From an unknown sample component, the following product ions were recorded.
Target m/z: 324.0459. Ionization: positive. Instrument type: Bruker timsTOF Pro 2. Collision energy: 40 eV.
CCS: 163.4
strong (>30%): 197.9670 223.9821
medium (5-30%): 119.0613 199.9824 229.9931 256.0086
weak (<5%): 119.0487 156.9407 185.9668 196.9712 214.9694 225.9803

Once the [M+H]+ adduct is accounted for, M = 324.0459 - 1.0073 = 323.0386 Da.
Allowing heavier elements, C12H14BrN5O fits at +1.4 ppm (RDBE 8).
Subformula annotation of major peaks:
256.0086 C9H11BrN3O+, loss of C3H4N2
229.9931 C7H9BrN3O+, loss of C5H6N2
223.9821 C8H7BrN3+, loss of C4H8N2O
197.9670 C6H5BrN3+, loss of C6H10N2O
119.0613 C7H7N2+, loss of C5H8BrN3O
Everything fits 5-bromo-2-[(4R)-2-(1H-imidazol-2-yl)-4-methoxypyrrolidin-1-yl]pyrimidine, C12H14BrN5O, SMILES COC1CC(c2ncc[nH]2)N(c2ncc(Br)cn2)C1.
The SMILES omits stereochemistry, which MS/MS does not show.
